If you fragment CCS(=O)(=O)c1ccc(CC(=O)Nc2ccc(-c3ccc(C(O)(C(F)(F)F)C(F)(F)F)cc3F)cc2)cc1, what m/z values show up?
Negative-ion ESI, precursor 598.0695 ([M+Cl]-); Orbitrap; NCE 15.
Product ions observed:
major (> 30 %) at m/z 562.0911 [C25H19F7NO4S-].
moderate (5–30 %) at m/z 378.0355, 598.0677.
minor (≤ 5 %) at m/z 112.9854, 183.0484 [C9H11O2S-].
